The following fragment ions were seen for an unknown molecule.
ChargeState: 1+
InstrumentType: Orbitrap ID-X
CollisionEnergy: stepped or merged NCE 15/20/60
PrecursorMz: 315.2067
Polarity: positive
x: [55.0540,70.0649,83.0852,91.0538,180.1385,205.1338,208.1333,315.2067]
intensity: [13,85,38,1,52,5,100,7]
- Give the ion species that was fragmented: [M+H]+
- what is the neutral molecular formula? C19H26N2O2
- Substructures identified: amide; benzene ring; pyrrolidine
- What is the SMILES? O=C(NCc1ccccc1)C1CCCN1C(=O)C1CCCCC1
